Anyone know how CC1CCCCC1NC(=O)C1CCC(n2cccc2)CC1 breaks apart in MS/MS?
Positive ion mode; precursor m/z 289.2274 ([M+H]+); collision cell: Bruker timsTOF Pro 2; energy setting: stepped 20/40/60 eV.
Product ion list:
Big peaks [above 30% of base peak]: [289.2278 176.1074 222.1857 126.0918]
Mid-size peaks [5-30%]: [81.0699 97.1013 114.1280 83.0856 193.1342 68.0495 108.0811 148.1125]
